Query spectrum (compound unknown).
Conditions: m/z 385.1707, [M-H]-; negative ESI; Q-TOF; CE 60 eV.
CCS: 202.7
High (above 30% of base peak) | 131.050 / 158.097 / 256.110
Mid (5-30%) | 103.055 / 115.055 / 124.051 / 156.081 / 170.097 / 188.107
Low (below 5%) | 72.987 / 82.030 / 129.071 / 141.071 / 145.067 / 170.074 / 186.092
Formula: C20H26N4O2S
Groups: urea, benzene ring, morpholine
Smiles: C1N(C(=O)Nc2nnc(C(CC)CC)s2)CCOC12CCc1ccccc12
